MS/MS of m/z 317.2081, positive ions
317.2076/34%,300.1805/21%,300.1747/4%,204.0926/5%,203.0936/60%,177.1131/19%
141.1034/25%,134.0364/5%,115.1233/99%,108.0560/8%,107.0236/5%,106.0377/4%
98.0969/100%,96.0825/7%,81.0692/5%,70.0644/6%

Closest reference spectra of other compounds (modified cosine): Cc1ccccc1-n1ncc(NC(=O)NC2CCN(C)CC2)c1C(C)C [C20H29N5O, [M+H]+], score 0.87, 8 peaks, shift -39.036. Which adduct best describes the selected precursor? [M+H]+. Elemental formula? C16H24N6O. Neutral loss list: H3N (ammonia) to 300.1805. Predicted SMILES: CC(C)c1nnc2ccc(NC(=O)N3CCCCC3CN)cn12. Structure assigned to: 2-(aminomethyl)-N-[3-(propan-2-yl)-[1,2,4]triazolo[4,3-a]pyridin-6-yl]piperidine-1-carboxamide. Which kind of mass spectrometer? Bruker timsTOF Pro 2. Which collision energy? stepped 20/40/60 eV. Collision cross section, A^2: 190.1.
